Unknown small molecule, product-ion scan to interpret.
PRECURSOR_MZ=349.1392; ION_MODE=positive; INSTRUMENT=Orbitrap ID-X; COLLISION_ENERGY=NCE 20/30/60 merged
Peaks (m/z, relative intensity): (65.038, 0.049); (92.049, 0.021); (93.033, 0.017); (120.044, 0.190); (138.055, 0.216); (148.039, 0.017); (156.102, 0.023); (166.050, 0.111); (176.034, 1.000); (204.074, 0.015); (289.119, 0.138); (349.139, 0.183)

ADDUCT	[M+H]+
FORMULA	C17H20N2O6
SMILES	COC(=O)C(O)C1CCN(C(=O)c2cccc3c2oc(=O)n3C)CC1
NAME	methyl 2-hydroxy-2-[1-(3-methyl-2-oxo-2,3-dihydro-1,3-benzoxazole-7-carbonyl)piperidin-4-yl]acetate
